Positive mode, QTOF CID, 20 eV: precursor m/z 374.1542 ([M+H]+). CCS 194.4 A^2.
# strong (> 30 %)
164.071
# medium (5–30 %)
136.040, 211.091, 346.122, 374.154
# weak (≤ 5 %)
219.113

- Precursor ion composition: C19H24N3O3S+
- What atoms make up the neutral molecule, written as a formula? C19H23N3O3S
- IHD? 10
- Annotated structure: CCOc1nc(C)ccc1C(=O)N1CCC(NC(=O)c2ccsc2)CC1
